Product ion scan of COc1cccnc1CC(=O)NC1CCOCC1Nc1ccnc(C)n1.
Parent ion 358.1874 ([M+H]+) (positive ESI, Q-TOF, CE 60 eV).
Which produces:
major (above 30% of base peak): 92.050 [C6H6N+]. moderate (5-30%): 110.072 [C5H8N3+] 122.061 [C7H8NO+] 122.072 [C6H8N3+] 136.088 [C7H10N3+] 150.056 [C8H8NO2+] 162.104 [C9H12N3+] 235.120 [C11H15N4O2+].
CCS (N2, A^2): 189.1
